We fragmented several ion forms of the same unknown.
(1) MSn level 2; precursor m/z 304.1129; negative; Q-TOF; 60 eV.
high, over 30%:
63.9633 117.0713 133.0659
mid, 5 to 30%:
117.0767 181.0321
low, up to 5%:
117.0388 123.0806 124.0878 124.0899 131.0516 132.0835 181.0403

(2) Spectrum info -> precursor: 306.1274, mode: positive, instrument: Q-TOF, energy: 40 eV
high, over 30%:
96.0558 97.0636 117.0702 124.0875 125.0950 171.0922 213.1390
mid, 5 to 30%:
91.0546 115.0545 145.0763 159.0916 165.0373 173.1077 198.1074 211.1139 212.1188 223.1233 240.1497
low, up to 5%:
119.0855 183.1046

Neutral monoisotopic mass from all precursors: 305.1202 from 304.1129 as [M-H]-, 305.1201 from 306.1274 as [M+H]+.
Formula	C15H19N3O2S
Fragments	from the [M+H]+ precursor, 124.0875 C6H10N3+, 117.0702 C9H9+, 115.0545 C9H7+, 96.0558 C4H6N3+, 91.0546 C7H7+
Smiles	CCCc1cc(NS(=O)(=O)c2ccc3c(c2)CCC3)n[nH]1
